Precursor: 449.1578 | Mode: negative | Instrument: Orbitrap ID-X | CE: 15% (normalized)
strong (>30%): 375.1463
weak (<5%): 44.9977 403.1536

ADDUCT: [M+HCOO]-
NEUTRAL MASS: 404.1597
CANDIDATE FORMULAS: C21H20N6O3 (-0.2 ppm), C19H29ClO7 (-1.4 ppm), C16H29ClF3N2O2P (-2.8 ppm), C20H33ClO2S2 (-3.6 ppm); 71 CHNOPSFCl formulas within 5 ppm
FORMULA: C21H20N6O3
PRECURSOR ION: C22H21N6O5-
FRAGMENTS: 375.1463 C21H19N4O3-
SMILES: O=C1COCC(CC2CN(C(=O)c3cccc(-n4cnnn4)c3)c3ccccc32)N1
